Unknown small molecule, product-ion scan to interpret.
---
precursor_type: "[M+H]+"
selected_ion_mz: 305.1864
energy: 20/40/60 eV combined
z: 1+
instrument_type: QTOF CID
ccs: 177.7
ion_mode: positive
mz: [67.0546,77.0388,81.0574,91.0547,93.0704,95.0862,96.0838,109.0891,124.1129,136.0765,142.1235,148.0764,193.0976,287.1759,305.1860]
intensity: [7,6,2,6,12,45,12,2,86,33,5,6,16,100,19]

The [M+H]+ assignment implies a neutral mass of 305.1864 - 1.0073 = 304.1791 Da.
Accurate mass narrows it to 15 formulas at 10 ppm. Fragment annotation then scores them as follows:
C10H24N8OS -0.8 ppm, 90%
C17H24N2O3 +1.4 ppm, 97%
C11H25N6O2P +4.8 ppm, 95%
C10H21FN8O2 +6.5 ppm, 90%
Parsimony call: C17H24N2O3 (+1.4 ppm, RDBE 7) beats C11H25N6O2P, which covers the fragments equally but needs more heteroatom kinds.
Assigned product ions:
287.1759 C17H23N2O2+, loss of water (H2O)
193.0976 C10H13N2O2+, loss of C7H12O
148.0764 C9H10NO+, loss of C8H15NO2
136.0765 C8H10NO+, loss of C9H15NO2
124.1129 C8H14N+, loss of C9H11NO3
95.0862 C7H11+, loss of C10H14N2O3
93.0704 C7H9+, loss of C10H16N2O3
91.0547 C7H7+, loss of C10H18N2O3
67.0546 C5H7+, loss of C12H18N2O3
Structural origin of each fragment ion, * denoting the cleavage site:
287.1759 *C1(CNCC(=O)N2CCOc3ccccc32)CCCCC1
193.0976 *NCC(=O)N1CCOc2ccccc21
136.0765 *N1CCOc2ccccc21
124.1129 *CNCC1(*)CCCCC1
So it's c1cccc2c1OCCN2C(=O)CNCC1(O)CCCCC1, which fits C17H24N2O3.
